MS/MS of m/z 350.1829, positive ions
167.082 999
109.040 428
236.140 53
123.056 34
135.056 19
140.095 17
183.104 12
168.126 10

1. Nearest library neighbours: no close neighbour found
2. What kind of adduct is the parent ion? [M+H]+
3. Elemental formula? C16H23N5O4
4. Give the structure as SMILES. COCCn1cc(C(=O)NC2COCC2Oc2cnn(C)c2)c(C)n1
5. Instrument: Bruker timsTOF Pro 2
6. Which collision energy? 40 eV
7. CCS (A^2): 173.7
